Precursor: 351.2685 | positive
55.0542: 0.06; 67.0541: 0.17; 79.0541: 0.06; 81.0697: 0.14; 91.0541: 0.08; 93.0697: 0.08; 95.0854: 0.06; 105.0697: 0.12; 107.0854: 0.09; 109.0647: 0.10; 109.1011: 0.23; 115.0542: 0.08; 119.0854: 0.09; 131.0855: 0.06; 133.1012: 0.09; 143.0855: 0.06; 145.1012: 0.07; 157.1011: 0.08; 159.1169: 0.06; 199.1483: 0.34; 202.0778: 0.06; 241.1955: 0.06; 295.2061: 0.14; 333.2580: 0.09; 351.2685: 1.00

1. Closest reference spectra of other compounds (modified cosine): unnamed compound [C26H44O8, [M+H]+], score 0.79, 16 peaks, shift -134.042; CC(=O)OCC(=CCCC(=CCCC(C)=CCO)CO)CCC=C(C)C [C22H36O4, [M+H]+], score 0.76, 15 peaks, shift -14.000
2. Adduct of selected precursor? [M+H-H2O]+
3. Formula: C25H36O2
4. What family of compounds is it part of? Prenol lipids / Sesterterpenoids
5. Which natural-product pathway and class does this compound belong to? Terpenoids; Sesterterpenoids
6. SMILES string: CC(C)=CC=CC(C)C1CCC2(C)CC3C(C)=CC(=O)C3C(CO)=CCC12
7. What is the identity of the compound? (6a)-21,21-O-dihydroophiobolin G
8. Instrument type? Orbitrap ID-X, MSn scans merged into one pseudo-MS2
9. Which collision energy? stepped or merged NCE 20/30/40/60
